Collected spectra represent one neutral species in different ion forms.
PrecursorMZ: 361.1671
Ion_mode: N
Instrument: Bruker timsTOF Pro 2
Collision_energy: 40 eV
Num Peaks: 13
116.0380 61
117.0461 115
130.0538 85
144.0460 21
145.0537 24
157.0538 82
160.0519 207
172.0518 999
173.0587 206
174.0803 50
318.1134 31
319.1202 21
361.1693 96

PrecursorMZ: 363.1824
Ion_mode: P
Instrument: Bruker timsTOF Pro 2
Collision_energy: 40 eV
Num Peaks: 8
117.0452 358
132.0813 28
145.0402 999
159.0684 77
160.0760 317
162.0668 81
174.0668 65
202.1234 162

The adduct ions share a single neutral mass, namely 362.1744 from 361.1671 as [M-H]-, 362.1751 from 363.1824 as [M+H]+.
Formula	C21H22N4O2
Fragments	from the [M-H]- precursor, 174.0803 C10H10N2O-; 172.0518 C9H6N3O-; 160.0519 C8H6N3O-; 117.0461 C7H5N2-; 116.0380 C7H4N2-
Smiles	CCCOc1ccc2[nH]cc(CCNC(=O)c3cncc4[nH]ccc34)c2c1
